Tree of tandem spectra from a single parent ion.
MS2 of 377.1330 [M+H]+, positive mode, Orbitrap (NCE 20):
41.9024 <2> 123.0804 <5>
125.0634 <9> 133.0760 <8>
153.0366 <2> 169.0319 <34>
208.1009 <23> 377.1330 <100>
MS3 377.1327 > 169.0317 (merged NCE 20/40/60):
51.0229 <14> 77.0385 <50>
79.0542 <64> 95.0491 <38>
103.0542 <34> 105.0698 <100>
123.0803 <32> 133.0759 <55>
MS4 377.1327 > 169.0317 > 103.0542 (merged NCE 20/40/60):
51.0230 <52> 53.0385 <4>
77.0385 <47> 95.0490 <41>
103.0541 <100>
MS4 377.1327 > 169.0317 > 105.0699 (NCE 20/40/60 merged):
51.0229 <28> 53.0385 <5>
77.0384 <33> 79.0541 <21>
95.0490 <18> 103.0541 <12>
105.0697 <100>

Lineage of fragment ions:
C19H22FN2O3S+ -(C11H13FN2O)-> C8H9O2S+ -(H2O2S)-> C8H7+
C19H22FN2O3S+ -(C11H13FN2O)-> C8H9O2S+ -(O2S)-> C8H9+
What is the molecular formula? C19H21FN2O3S
In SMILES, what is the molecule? Cc1ccc(S(=O)(=O)NCC2CC(=O)N(c3ccc(F)cc3)C2)cc1C
